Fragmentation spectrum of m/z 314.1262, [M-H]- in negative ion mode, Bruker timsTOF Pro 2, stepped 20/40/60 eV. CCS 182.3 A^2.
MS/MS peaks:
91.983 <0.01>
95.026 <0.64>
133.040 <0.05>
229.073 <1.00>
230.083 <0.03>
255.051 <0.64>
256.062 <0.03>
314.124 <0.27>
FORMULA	C15H17N5O3
SMILES	CC(C)NC(=O)Nc1cccc(NC(=O)c2ccc(=O)[nH]n2)c1
